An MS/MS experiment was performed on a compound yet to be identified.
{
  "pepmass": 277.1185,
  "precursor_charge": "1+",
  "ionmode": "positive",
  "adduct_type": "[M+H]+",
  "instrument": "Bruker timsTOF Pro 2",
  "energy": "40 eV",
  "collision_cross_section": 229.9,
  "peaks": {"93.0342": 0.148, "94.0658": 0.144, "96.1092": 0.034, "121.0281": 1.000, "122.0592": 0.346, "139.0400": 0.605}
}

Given [M+H]+, one obtains M = 277.1185 - 1.0073 = 276.1112 Da.
10 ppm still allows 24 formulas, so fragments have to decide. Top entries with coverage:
C14H16N2O4 +0.8 ppm, 99%
C8H17N6O3P +4.5 ppm, 99%
C12H13FN6O -8.2 ppm, 99%
C12H15F3N2O2 +9.6 ppm, 72%
Coverage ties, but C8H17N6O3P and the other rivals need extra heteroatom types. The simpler C14H16N2O4 is right (+0.8 ppm; RDBE 8).
Working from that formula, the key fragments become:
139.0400 C7H7O3+, loss of C7H10N2O
122.0592 C7H8NO+, loss of C7H9NO3
121.0281 C7H5O2+, loss of C7H12N2O2
94.0658 C6H8N+, loss of C8H9NO4
93.0342 C6H5O+, loss of C8H12N2O3
Parts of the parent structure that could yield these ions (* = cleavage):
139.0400 *Cc1cc(C(=O)O)c(C)o1
122.0592 *C(=O)c1ccc(C)n1C
121.0281 *Cc1cc(C(*)=O)c(C)o1
94.0658 *c1ccc(C)n1C
In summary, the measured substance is C(=O)(NCc1cc(C(=O)O)c(C)o1)c1ccc(C)n1C, of composition C14H16N2O4.
